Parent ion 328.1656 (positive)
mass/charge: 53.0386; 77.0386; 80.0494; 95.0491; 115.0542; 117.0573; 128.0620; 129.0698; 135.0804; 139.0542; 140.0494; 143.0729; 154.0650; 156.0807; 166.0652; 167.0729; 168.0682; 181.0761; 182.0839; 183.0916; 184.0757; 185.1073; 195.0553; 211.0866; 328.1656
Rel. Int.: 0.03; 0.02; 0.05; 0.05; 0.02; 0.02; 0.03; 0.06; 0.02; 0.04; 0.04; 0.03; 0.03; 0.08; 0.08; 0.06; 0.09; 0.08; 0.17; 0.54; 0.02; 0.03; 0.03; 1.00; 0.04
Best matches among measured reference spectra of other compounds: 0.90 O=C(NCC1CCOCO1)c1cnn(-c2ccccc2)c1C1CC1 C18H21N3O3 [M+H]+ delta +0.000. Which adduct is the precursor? [M+H]+. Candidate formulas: C18H21N3O3 (+0.1 ppm), C15H28ClF2NS (-4.8 ppm), C16H26NO4P (-5.0 ppm); 19 CHNOPSFCl formulas within 5 ppm. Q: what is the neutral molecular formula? C18H21N3O3. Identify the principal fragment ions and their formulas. 211.0866 C13H11N2O+; 183.0916 C12H11N2+; 182.0839 C12H10N2+; 181.0761 C12H9N2+; 168.0682 C11H8N2+. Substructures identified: amide; benzene ring; pyrazole. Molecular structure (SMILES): n1cc(C(=O)NCC2COCCO2)c(C2CC2)n1-c1ccccc1. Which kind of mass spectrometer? Orbitrap ID-X, MSn scans merged into one pseudo-MS2. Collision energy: NCE 20/30/40/60 merged.
